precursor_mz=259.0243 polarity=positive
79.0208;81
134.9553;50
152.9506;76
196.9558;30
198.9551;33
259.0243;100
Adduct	[M+Na]+
Formula	C11H9ClN2O2
Rdbe	8
Instrument	Orbitrap ID-X
Collision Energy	stepped or merged NCE 20/30/60
